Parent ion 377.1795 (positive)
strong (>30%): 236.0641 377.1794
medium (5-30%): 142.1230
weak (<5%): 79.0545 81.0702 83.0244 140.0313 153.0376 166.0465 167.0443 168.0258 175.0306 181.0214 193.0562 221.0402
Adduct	[M+H]+
Neutral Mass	376.1711
Formula	C19H22F2N4O2
Precursor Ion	C19H23F2N4O2+
Fragments	236.0641 C11H8F2N3O+, 142.1230 C8H16NO+, 83.0244 C3H3N2O+
Smiles	Cn1nc(-c2ccc(F)cc2F)cc1NC(=O)N1CCOCC2(CCC2)C1
Instrument	Bruker timsTOF Pro 2
Collision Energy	20/40/60 eV combined
Ccs	192.2
